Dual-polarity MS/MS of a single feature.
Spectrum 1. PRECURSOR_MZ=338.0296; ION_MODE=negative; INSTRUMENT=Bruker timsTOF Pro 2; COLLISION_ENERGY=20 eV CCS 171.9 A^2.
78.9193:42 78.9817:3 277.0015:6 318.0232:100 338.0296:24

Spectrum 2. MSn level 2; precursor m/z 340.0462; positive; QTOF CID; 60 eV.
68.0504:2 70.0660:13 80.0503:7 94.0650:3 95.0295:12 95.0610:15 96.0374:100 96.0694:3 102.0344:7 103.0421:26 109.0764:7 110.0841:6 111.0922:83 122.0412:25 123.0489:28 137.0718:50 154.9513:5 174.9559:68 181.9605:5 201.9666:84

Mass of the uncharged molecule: 339.0369 from 338.0296 as [M-H]-, 339.0389 from 340.0462 as [M+H]+.
Question: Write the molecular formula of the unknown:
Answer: C14H15BrFN3O
Question: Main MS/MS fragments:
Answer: from the [M-H]- precursor, 318.0232 C14H13BrN3O-; 78.9193 Br-
Question: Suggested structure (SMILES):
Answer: Cc1nn(C)c(C)c1C(=O)Nc1ccc(Br)c(C)c1F
